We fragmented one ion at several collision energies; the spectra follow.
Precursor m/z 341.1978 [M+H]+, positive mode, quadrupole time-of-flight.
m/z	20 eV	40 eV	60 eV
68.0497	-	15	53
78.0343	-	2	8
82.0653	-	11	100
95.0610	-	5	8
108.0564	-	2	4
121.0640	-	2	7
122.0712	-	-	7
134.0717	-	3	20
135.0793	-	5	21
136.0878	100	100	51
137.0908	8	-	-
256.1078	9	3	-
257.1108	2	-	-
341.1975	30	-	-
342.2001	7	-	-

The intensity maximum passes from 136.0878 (C7H10N3+) at low energy to 82.0653 (C5H8N+) at high energy.
fragments: 136.0878 C7H10N3+; 134.0717 C7H8N3+; 82.0653 C5H8N+; 68.0497 C4H6N+
formula: C19H24N4O2
smiles: Cn1c(COc2ccccc2C(=O)NC2CCCC2)nnc1C1CC1
